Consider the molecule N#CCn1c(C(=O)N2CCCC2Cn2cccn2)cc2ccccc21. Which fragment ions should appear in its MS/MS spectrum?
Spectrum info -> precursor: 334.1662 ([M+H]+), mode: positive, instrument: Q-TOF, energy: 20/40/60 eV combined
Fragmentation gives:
(266.131, 100%) [C16H16N3O+] | (183.056, 35%) [C11H7N2O+] | (144.045, 25%) [C9H6NO+] | (143.037, 20%) | (334.167, 16%) [C19H20N5O+] | (130.066, 10%) [C9H8N+] | (226.111, 8%) | (115.042, 7%) [C8H5N+]
